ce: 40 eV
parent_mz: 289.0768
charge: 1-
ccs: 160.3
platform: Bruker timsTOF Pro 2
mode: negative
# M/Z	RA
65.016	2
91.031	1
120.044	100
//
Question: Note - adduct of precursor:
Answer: [M-H]-
Question: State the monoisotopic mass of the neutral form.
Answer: 290.0837
Question: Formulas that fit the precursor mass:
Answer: C21H10N2 (-1.1 ppm), C13H14N4O2S (+1.1 ppm), C10H13ClF2N6 (-6.0 ppm), C15H15ClN2O2 (+6.5 ppm), C10H20F2O3S2 (+6.5 ppm); 49 CHNOPSFCl formulas within 10 ppm
Question: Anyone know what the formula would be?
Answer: C13H14N4O2S
Question: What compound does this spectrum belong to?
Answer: N-(4-cyano-3-methyl-1H-pyrazol-5-yl)-1-(3-methylphenyl)methanesulfonamide
Question: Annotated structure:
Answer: Cc1cccc(CS(=O)(=O)Nc2[nH]nc(C)c2C#N)c1
